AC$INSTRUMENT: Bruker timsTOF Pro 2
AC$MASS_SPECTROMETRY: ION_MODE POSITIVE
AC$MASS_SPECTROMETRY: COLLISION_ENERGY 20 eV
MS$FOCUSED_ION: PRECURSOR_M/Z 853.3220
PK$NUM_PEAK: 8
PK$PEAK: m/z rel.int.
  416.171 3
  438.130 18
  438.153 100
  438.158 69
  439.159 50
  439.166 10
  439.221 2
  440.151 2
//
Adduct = [2M+Na]+
Formula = C23H21N5O3
